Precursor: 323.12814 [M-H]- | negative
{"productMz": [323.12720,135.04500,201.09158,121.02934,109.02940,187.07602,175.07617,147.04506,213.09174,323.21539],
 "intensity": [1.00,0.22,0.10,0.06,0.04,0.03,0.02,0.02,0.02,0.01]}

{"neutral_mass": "324.1362", "formula": "C20H20O4", "class": "Pyranoisoflavonoids", "np_class": "Shikimates and Phenylpropanoids > Isoflavonoids", "smiles": "Oc1ccc(C2COc3c(ccc4c3C=CC(C)(C)O4)C2)c(O)c1", "name": "Glabridin", "main_genus": "Glycyrrhiza", "instrument": "Orbitrap ID-X", "collision_energy": "NCE 20"}
